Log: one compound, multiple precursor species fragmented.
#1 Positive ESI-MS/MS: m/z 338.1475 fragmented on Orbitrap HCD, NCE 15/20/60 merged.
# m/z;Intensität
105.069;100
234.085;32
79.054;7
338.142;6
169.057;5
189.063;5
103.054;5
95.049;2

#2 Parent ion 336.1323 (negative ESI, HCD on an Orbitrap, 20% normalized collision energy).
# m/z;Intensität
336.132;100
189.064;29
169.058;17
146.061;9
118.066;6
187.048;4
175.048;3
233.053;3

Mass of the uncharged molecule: 337.1402 from 338.1475 as [M+H]+; 337.1396 from 336.1323 as [M-H]-.
Molecular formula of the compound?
C17H18F3N3O
Identify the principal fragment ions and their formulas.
from the [M+H]+ precursor, 234.085 C9H11F3N3O+, 189.063 C8H8F3N2+, 169.057 C8H7F2N2+, 105.069 C8H9+, 79.054 C6H7+
2D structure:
CC(NC(=O)Cn1nc(C(F)(F)F)cc1C1CC1)c1ccccc1
